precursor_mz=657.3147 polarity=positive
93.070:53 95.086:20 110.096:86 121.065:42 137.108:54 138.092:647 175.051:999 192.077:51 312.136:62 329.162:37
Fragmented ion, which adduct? [2M+H]+. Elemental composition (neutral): C17H20N4O3. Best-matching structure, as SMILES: COc1cccc2c(C(=O)NC3CCC(=O)NC3C3CC3)n[nH]c12. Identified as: N-[(2S,3R)-2-cyclopropyl-6-oxopiperidin-3-yl]-7-methoxy-1H-indazole-3-carboxamide. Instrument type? Bruker timsTOF Pro 2. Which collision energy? 60 eV. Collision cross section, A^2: 249.5.
